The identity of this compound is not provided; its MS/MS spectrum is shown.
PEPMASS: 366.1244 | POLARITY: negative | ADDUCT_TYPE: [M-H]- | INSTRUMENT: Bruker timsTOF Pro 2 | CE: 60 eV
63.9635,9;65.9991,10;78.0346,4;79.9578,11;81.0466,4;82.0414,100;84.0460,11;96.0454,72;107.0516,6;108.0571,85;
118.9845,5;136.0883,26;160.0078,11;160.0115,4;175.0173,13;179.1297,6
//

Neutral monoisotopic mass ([M-H]-): 366.1244 + 1.0073 = 367.1317 Da
88 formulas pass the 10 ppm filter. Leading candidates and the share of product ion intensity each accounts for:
C15H27ClNO5P +0.4 ppm, 97%
C15H21N5O4S +0.7 ppm, 100%
C12H22FN5O5S -2.4 ppm, 100%
C13H26N3O5PS -3.8 ppm, 100%
C14H26ClN3O4S -4.3 ppm, 99%
Parsimony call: C15H21N5O4S (+0.7 ppm, RDBE 8) beats C12H22FN5O5S, which covers the fragments equally but needs more heteroatom kinds.
Explaining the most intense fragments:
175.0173 C5H7N2O3S-, loss of C10H13N3O
160.0078 C5H6NO3S-, loss of C10H14N4O
136.0883 C7H10N3-, loss of C8H10N2O4S
108.0571 C5H6N3-, loss of C10H14N2O4S
96.0454 C5H6NO-, loss of C10H14N4O3S
84.0460 C4H6NO-, loss of C11H14N4O3S
82.0414 C3H4N3-, loss of C12H16N2O4S
Q: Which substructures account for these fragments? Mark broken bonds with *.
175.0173 *NS(=O)(=O)c1c(C)noc1C
160.0078 *S(=O)(=O)c1c(C)noc1C
136.0883 *CCN(*)c1ccnn1CC
108.0571 *N(*)c1ccnn1CC
Pretty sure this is CCn1nccc1N1CCCC(NS(=O)(=O)c2c(C)noc2C)C1=O - formula checks out as C15H21N5O4S.
